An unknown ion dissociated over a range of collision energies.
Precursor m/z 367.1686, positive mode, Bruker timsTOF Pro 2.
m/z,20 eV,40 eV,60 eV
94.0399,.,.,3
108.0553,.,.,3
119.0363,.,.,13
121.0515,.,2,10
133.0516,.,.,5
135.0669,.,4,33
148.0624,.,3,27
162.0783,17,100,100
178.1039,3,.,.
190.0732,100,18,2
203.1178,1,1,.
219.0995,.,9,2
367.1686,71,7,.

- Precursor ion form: [M+H]+
- What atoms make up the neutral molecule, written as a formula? C19H19FN6O
- Molecular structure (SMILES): CN(CC(=O)N1CC=C(c2ccccc2F)CC1)c1ncnc2nc[nH]c12
